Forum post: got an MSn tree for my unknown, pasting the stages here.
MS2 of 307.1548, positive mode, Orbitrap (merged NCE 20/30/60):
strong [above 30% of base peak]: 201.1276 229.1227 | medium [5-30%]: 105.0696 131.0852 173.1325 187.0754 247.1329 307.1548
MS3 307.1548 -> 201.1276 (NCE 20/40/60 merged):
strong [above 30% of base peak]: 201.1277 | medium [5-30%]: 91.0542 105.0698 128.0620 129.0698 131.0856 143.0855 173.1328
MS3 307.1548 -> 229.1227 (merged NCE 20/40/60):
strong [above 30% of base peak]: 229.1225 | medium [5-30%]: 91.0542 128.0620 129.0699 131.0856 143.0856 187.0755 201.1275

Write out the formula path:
C17H23O5+ -(C3H6O4)-> C14H17O+
C17H23O5+ -(C2H6O3)-> C15H17O2+
ADDUCT: [M+H]+
FORMULA: C17H22O5
NP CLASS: Terpenoids; Sesquiterpenoids; Eudesmane sesquiterpenoids
NAME: (9a-hydroxy-3,8a-dimethyl-5-methylidene-2-oxo-4,4a,6,7,8,9-hexahydrobenzo[f][1]benzofuran-8-yl) acetate
SMILES: C=C1CCC(OC(C)=O)C2(C)CC3(O)OC(=O)C(C)=C3CC12
MAIN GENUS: Smyrnium
